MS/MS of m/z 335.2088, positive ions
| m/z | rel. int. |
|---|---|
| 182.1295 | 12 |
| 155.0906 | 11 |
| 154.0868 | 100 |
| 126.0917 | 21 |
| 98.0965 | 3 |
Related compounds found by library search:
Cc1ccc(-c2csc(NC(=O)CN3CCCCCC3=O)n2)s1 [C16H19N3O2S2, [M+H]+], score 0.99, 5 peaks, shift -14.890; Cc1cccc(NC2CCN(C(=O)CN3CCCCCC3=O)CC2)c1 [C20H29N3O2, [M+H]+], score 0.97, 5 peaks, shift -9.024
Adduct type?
[M+H]+
What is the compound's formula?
C17H26N4O3
Assigned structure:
CCc1nc(C2CCCN(C(=O)CN3CCCCCC3=O)C2)no1
Instrument:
Bruker timsTOF Pro 2
Energy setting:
20 eV
Collision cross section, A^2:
178.7
